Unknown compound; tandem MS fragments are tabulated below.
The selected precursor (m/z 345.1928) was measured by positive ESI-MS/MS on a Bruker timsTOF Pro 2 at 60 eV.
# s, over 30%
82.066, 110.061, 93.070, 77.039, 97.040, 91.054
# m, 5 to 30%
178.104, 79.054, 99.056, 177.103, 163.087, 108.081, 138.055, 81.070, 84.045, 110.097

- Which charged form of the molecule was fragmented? [M+H]+
- Write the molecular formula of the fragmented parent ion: C18H25N4O3+
- Neutral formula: C18H24N4O3
- Inferred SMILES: CCc1nnc(C23CCCC2CN(C(=O)c2oc(CC)nc2C)C3)o1
